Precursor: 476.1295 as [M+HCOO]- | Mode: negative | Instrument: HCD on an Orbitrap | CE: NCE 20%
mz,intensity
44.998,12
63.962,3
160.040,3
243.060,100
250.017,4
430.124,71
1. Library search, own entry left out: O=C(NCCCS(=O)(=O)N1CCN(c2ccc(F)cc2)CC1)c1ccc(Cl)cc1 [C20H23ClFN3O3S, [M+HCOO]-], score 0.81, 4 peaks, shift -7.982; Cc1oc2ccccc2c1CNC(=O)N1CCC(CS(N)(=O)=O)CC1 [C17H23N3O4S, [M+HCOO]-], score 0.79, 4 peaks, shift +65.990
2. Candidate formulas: C19H24F3N3OS2 (0.0 ppm), C21H22FN3O4S (-0.5 ppm), C14H22N7O7P (-1.2 ppm); 110 CHNOPSFCl formulas within 5 ppm
3. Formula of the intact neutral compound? C21H22FN3O4S
4. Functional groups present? amide; aniline nitrogen; sulfonamide; benzene ring; piperazine; furan; aryl fluoride
5. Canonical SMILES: O=C(NCCS(=O)(=O)N1CCN(c2ccccc2F)CC1)c1cc2ccccc2o1
